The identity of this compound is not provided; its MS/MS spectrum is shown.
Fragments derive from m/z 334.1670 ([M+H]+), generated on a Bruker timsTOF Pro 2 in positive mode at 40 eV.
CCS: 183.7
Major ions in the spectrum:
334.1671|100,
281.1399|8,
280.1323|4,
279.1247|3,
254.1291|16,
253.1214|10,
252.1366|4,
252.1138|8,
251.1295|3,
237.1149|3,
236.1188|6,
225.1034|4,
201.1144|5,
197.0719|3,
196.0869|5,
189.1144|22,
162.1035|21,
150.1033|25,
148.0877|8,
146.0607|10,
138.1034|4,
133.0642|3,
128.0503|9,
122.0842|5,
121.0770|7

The [M+H]+ assignment implies a neutral mass of 334.1670 - 1.0073 = 333.1597 Da.
Formula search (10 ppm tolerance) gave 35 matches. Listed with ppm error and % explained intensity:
C16H20FN5O2 -1.1 ppm, 84%
C19H19N5O +2.3 ppm, 100%
C17H24N3O2P -2.7 ppm, 91%
C14H19F4N5 +6.2 ppm, 84%
Formula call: C19H19N5O | +2.3 ppm | RDBE 13
Assign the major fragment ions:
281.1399 C16H17N4O+, loss of C3H3N
189.1144 C10H13N4+, loss of C9H7NO
162.1035 C9H12N3+, loss of C10H8N2O
150.1033 C8H12N3+, loss of C11H8N2O
148.0877 C8H10N3+, loss of C11H10N2O
146.0607 C9H8NO+, loss of C10H12N4
128.0503 C9H6N+, loss of C10H14N4O
In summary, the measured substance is Cc1nc(C)c(C)c(N2CC(C#N)C3(C2)C(=O)Nc2ccccc23)n1, of composition C19H19N5O.
